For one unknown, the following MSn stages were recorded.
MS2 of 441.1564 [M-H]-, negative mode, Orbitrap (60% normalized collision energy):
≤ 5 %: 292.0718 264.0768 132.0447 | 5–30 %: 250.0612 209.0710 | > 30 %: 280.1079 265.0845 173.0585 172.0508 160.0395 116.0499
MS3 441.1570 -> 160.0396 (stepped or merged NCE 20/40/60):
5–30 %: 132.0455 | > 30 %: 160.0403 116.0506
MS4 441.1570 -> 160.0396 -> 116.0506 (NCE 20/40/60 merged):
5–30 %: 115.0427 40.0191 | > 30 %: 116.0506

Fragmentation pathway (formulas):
C25H21N4O4- -(C16H15N3O2)-> C9H6NO2- -(CO2)-> C8H6N-
1. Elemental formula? C25H22N4O4
2. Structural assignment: COc1ccc(-n2c(C)nc3ccc(NC(=O)CNC(=O)c4ccccc4)cc3c2=O)cc1
